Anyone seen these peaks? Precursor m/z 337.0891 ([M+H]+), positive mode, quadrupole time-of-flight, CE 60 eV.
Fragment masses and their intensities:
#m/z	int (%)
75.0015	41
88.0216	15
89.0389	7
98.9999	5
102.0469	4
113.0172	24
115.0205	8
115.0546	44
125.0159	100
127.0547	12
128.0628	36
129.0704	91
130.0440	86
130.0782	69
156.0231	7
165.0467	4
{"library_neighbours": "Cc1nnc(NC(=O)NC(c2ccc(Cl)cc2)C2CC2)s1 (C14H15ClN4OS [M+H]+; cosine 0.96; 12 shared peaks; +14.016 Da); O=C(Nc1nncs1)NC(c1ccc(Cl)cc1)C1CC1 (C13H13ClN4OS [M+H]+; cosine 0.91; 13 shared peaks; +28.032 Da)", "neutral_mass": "336.0812", "formula": "C15H17ClN4OS", "fragments": "130.0782 C10H10+, 130.0440 C4H8N3S+, 129.0704 C10H9+, 128.0628 C10H8+, 127.0547 C10H7+, 125.0159 C7H6Cl+, 115.0546 C9H7+, 113.0172 C4H5N2S+", "diagnostic_ions": "125.0159 = chlorobenzyl", "smiles": "CCc1nnc(NC(=O)NC(c2ccc(Cl)cc2)C2CC2)s1"}
